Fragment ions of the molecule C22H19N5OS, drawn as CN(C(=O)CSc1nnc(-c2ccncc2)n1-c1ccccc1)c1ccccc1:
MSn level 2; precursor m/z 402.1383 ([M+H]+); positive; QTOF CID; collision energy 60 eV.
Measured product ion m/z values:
dominant [above 30% of base peak]: 105.045. intermediate [5-30%]: 78.034 [C5H4N+]	79.041 [C5H5N+]	91.055 [C7H7+]	106.029	120.081 [C8H10N+]	132.056	146.060 [C9H8NO+]	194.075	196.087	225.049	253.055 [C13H9N4S+]. minor [below 5%]: 77.039 [C6H5+]	91.042 [C6H5N+]	104.050 [C7H6N+]	223.098 [C13H11N4+].
CCS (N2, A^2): 205.3
